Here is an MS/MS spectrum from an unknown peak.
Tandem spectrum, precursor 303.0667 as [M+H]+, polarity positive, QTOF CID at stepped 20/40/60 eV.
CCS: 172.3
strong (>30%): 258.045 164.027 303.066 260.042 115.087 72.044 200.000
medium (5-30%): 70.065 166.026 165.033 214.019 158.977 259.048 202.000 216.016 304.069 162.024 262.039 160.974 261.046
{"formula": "C13H16Cl2N2O2", "smiles": "C1(c2ccc(Cl)c(Cl)c2)CN(C(C)C(N)=O)CCO1", "name": "2-[2-(3,4-dichlorophenyl)morpholin-4-yl]propanamide"}
